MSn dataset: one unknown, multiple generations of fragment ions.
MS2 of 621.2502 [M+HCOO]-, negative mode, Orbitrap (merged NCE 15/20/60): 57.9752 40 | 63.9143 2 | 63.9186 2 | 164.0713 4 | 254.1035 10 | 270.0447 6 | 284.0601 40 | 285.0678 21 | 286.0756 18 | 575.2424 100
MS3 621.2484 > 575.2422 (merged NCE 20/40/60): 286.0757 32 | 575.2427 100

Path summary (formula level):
C31H37N6O6S- -(CH2O2)-> C30H35N6O4S-
- Predicted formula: C30H36N6O4S
- Compound: IL-15-IN-1
- Which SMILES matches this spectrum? CCOC(=O)c1cccc(NC(=O)CCCCCCCSc2nnc(Cc3nn(C)c(=O)c4ccccc34)n2C)c1
